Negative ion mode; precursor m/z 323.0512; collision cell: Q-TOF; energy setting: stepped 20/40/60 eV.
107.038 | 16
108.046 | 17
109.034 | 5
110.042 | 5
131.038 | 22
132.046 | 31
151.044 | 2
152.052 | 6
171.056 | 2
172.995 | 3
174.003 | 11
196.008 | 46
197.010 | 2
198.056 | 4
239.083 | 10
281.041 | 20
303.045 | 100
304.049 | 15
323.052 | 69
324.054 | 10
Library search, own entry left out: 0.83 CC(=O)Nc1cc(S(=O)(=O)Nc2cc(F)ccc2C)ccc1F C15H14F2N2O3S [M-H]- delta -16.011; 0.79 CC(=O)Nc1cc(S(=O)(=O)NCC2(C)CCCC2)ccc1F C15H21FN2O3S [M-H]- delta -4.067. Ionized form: [M-H]-. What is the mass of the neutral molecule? 324.0580. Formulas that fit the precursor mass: C14H13FN2O4S (+1.5 ppm), C11H18Cl2N4OS (+2.0 ppm), C7H8ClF3N10 (+3.3 ppm), C8H15F3N2O6S (-5.6 ppm), C14H8N6O4 (-6.9 ppm); 92 CHNOPSFCl formulas within 10 ppm. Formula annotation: C14H13FN2O4S. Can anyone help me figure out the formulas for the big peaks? 303.045 C14H11N2O4S-; 281.041 C12H10FN2O3S-; 174.003 C6H5FNO2S-; 172.995 C6H4FNO2S-; 152.052 C8H7FNO-; 110.042 C6H5FN-; 108.046 C6H6NO-. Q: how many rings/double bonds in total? 9. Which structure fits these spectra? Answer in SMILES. CC(=O)Nc1cc(S(=O)(=O)Nc2cccc(O)c2)ccc1F.
